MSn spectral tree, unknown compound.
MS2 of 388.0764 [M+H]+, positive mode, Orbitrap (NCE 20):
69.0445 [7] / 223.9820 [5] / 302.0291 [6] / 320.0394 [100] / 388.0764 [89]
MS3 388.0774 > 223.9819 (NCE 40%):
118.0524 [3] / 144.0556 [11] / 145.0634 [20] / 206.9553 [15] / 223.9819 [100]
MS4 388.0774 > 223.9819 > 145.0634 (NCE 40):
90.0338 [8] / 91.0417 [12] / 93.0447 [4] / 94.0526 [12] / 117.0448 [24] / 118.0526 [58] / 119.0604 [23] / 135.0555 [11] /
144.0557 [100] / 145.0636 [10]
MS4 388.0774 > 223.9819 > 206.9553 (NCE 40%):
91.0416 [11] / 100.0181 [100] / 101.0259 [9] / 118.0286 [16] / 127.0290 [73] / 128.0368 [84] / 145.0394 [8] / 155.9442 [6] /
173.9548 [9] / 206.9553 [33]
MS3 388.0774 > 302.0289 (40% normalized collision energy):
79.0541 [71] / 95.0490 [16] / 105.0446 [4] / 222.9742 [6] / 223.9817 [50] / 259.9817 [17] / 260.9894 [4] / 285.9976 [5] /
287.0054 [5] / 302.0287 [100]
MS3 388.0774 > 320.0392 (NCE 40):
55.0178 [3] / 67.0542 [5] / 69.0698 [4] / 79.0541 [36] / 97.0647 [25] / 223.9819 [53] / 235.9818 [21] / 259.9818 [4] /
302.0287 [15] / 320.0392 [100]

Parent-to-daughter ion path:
C17H19BrN5O+ -(C9H12N2O)-> C8H7BrN3+ -(Br)-> C8H7N3+
C17H19BrN5O+ -(C9H12N2O)-> C8H7BrN3+ -(H3N)-> C8H4BrN2+
C17H19BrN5O+ -(C3H6N2O)-> C14H13BrN3+
C17H19BrN5O+ -(C3H4N2)-> C14H15BrN3O+
Formula	C17H18BrN5O
Smiles	C1(Nc2nccc3c(Br)cncc23)CC(Cn2ccnc2)CC1O
